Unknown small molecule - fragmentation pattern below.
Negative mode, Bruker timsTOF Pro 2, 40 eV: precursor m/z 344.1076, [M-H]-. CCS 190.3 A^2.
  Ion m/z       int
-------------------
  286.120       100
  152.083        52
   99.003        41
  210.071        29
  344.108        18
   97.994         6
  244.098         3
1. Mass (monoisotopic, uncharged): 345.1147
2. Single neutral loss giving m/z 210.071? C8H6O2
3. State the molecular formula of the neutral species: C17H19N3O3S
4. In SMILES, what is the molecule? C(=O)(Nc1nccs1)C1CCN(C(=O)C2CC2c2ccco2)CC1
